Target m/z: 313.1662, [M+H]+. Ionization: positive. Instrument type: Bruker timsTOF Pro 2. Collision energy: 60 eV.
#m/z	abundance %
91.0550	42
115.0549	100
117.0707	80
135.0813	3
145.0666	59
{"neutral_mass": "312.1586", "precursor_ion": "C17H21N4O2+", "fragments": "145.0666 C10H9O+; 117.0707 C9H9+; 115.0549 C9H7+; 91.0550 C7H7+", "diagnostic_ions": "91.0550 = benzyl/tropylium", "formula": "C17H20N4O2", "rdbe": "10", "groups": "amide, methoxy, benzene ring, pyrrolidine", "name": "5-[(2S,4R)-1-(2,3-dihydro-1H-indene-5-carbonyl)-4-methoxypyrrolidin-2-yl]-1H-1,2,4-triazole", "smiles": "COC1CC(c2ncn[nH]2)N(C(=O)c2ccc3c(c2)CCC3)C1"}
